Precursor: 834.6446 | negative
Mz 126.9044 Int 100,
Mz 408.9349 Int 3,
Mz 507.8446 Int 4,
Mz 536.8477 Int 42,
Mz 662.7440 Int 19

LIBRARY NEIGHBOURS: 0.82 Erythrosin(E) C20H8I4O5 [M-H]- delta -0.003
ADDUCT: [M-H]-
FORMULA: C20H8I4O5
PRECURSOR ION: C20H7I4O5-
CLASS: Benzopyrans / 1-benzopyrans
NAME: Erythrosin B
SMILES: O=C1OC2(c3ccccc31)c1cc(I)c(O)c(I)c1Oc1c2cc(I)c(O)c1I
INSTRUMENT: Orbitrap ID-X
COLLISION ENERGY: NCE 30
